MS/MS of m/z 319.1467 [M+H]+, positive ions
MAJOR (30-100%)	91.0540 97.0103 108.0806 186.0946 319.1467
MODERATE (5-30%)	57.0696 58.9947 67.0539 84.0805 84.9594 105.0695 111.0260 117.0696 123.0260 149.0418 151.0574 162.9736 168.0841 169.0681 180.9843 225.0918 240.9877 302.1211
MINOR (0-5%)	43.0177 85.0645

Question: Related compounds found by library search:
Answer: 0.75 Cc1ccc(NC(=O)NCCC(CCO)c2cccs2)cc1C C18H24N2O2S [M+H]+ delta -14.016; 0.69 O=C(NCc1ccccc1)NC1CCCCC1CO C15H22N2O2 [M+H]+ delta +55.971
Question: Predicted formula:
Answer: C17H22N2O2S
Question: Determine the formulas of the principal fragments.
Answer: 186.0946 C9H16NOS+; 169.0681 C9H13OS+; 108.0806 C7H10N+; 97.0103 C5H5S+; 91.0540 C7H7+
Question: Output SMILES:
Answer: O=C(NCCC(CCO)c1cccs1)NCc1ccccc1
Question: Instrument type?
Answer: Orbitrap ID-X
Question: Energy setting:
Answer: stepped or merged NCE 15/20/30/60
